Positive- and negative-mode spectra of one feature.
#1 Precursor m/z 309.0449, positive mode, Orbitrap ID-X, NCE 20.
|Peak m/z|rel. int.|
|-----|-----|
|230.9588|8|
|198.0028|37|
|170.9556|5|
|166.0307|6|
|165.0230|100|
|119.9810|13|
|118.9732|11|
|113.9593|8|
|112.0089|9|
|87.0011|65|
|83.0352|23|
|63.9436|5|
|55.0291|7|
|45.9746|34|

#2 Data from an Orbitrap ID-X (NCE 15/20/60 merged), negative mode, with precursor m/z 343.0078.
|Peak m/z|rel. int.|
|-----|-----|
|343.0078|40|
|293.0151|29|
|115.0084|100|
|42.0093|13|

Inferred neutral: 308.0376 from 309.0449 as [M+H]+, 308.0384 from 343.0078 as [M+Cl]-
- Molecular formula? C8H8N10S2
- Exercise: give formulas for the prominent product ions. from the [M+H]+ precursor, 112.0089 C4H4N2S+, 83.0352 C2H3N4+
- Can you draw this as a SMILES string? Cn1nnnc1Sc1ccc(Sc2nnnn2C)nn1
